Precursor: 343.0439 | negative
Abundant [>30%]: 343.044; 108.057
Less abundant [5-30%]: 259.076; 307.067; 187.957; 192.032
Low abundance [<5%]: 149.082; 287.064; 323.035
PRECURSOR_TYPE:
[M-H]-
Neutral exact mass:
344.0510
Empirical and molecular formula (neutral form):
C13H14ClFN4O2S
Q: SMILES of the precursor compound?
c1(S(=O)(=O)NCCn2cnnc2C2CC2)c(F)cccc1Cl
Instrument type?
Bruker timsTOF Pro 2
CE:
20 eV
CCS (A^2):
173.5
